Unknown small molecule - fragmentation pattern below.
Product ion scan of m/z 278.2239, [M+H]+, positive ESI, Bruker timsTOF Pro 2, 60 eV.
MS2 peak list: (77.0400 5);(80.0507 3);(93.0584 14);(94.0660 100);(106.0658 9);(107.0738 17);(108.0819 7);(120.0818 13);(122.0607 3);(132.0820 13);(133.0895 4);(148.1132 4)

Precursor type [M+H]+; M(neutral) = 278.2239 - 1.0073 = 277.2166 Da.
10 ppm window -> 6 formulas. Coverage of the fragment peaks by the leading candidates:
C13H28FN3O2 +0.2 ppm, 4%
C14H32NO2P -1.6 ppm, 0%
C16H27N3O +4.4 ppm, 96%
C9H24FN9 +9.9 ppm, 13%
Annotation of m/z 122.0607 as C7H8NO+ requires C16H27N3O; C9H24FN9 cannot supply it.
Selected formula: C16H27N3O (error +4.4 ppm, RDBE 5).
With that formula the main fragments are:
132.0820 C9H10N+, loss of C7H18N2O
120.0818 C8H10N+, loss of C8H18N2O
107.0738 C7H9N+, loss of C9H19N2O
94.0660 C6H8N+, loss of C10H20N2O
93.0584 C6H7N+, loss of C10H21N2O
All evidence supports C16H27N3O with the connectivity CC(CCc1cccn1C)NC(=O)N(C)C(C)C1CC1.
